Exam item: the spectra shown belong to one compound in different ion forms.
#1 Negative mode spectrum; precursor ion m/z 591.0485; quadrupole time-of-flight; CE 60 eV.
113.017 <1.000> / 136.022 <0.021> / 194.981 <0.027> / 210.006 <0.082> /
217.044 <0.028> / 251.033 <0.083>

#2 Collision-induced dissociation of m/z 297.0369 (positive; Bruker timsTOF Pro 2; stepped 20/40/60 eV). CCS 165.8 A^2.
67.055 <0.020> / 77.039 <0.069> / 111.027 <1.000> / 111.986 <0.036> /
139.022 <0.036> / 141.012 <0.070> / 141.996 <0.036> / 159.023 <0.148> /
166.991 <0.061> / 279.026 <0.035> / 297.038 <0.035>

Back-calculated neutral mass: 296.0279 from 591.0485 as [2M-H]-, 296.0296 from 297.0369 as [M+H]+.
formula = C12H12N2O3S2
fragments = from the [M+H]+ precursor, 166.991 C6H3N2O2S+, 159.023 C5H7N2O2S+, 141.012 C5H5N2OS+, 111.986 C4H2NOS+, 111.027 C6H7S+
smiles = CC(C(=O)NCc1nc(C(=O)O)cs1)c1cccs1
